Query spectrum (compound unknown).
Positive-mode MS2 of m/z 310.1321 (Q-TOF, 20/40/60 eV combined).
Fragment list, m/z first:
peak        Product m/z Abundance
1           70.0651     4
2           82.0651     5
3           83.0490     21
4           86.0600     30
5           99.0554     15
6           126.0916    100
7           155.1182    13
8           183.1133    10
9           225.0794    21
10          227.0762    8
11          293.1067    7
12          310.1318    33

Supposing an [M+H]+ ion, M works out to 310.1321 - 1.0073 = 309.1248 Da.
Accurate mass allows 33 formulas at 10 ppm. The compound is C15H20ClN3O2 (+1.4 ppm, 7 rings plus double bonds).
The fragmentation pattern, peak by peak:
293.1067 C15H18ClN2O2+, loss of ammonia (H3N)
225.0794 C11H14ClN2O+, loss of C4H7NO
183.1133 C9H15N2O2+, loss of C6H6ClN
155.1182 C8H15N2O+, loss of C7H6ClNO
126.0916 C7H12NO+, loss of C8H9ClN2O
99.0554 C4H7N2O+, loss of C11H14ClNO
86.0600 C4H8NO+, loss of C11H13ClN2O
83.0490 C5H7O+, loss of C10H14ClN3O
82.0651 C5H8N+, loss of C10H13ClN2O2
Observed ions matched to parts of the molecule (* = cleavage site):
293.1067 *CCN(CC(=O)Nc1cccc(Cl)c1)C(C)(C)CC(*)=O
225.0794 *N(CC(=O)Nc1cccc(Cl)c1)C(*)(C)C
183.1133 *C(=O)CN1CCNC(=O)CC1(C)C
155.1182 *CN1CCNC(=O)CC1(C)C
Structure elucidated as CC1(C)CC(=O)NCCN1CC(=O)Nc1cccc(Cl)c1; its formula is C15H20ClN3O2.
